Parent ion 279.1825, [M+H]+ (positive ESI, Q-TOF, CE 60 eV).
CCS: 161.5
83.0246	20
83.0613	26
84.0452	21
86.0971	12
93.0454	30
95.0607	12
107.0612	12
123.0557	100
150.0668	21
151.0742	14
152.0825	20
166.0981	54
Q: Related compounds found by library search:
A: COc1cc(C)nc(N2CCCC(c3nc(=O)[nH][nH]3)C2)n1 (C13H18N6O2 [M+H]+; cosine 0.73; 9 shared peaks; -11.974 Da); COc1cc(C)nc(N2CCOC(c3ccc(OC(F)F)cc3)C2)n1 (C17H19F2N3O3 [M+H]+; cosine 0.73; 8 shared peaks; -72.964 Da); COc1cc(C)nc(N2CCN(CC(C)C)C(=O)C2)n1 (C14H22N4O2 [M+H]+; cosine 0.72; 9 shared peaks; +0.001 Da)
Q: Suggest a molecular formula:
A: C14H22N4O2
Q: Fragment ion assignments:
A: 166.0981 C8H12N3O+; 152.0825 C7H10N3O+; 150.0668 C7H8N3O+; 123.0557 C6H7N2O+; 95.0607 C5H7N2+; 93.0454 C5H5N2+; 84.0452 C4H6NO+; 83.0613 C4H7N2+
Q: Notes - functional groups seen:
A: lactam, methoxy, pyrimidine
Q: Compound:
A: 4-(4-methoxy-6-methylpyrimidin-2-yl)-1-propyl-1,4-diazepan-2-one
Q: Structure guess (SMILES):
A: CCCN1CCCN(c2nc(C)cc(OC)n2)CC1=O
